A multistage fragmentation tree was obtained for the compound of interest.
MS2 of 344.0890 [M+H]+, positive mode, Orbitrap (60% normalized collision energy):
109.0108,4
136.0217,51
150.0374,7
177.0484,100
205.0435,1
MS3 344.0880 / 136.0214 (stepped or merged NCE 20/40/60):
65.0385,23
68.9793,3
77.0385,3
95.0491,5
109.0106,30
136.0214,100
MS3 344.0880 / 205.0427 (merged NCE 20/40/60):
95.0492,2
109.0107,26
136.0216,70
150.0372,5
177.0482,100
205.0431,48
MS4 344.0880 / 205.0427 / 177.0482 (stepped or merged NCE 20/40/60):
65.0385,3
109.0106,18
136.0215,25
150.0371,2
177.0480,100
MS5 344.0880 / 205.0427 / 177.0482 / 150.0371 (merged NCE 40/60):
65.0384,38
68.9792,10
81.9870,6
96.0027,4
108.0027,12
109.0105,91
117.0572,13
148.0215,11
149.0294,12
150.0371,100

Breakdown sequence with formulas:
C17H18N3OS2+, minus C10H12N2OS gives C7H6NS+
C17H18N3OS2+, minus C7H9NS gives C10H9N2OS+, minus CO gives C9H9N2S+, minus CHN gives C8H8NS+
{"formula": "C17H17N3OS2", "smiles": "c12ccccc1nc(N(C)CC(=O)Nc1ccccc1SC)s2"}
